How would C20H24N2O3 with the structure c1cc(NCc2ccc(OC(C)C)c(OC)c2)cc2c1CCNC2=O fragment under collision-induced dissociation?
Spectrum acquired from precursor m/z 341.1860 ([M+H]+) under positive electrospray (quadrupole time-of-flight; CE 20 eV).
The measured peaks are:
- 299.1397,100
- 179.1075,10
- 175.0874,100
- 163.0873,83
- 137.0603,66
- 120.0817,2
